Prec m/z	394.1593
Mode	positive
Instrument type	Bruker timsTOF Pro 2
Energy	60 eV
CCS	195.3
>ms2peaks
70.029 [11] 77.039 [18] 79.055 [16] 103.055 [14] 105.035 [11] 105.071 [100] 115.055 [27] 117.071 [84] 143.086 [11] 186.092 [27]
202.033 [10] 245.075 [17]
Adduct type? [M+H]+. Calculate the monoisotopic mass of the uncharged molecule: 393.1511. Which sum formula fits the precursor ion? C22H24N3O2S+. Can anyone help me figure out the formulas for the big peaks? 245.075 C13H13N2OS+; 105.071 C8H9+; 77.039 C6H5+. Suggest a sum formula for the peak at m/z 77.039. C6H5+. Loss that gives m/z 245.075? C9H11NO. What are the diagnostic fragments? 77.039 = phenyl. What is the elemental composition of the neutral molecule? C22H23N3O2S. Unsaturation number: 13. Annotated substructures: amide; thioether; benzene ring; pyrimidine. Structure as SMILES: C(=O)(NC(C)c1ccccc1)C(C)Sc1nc(=O)c(C)c(-c2ccccc2)[nH]1.
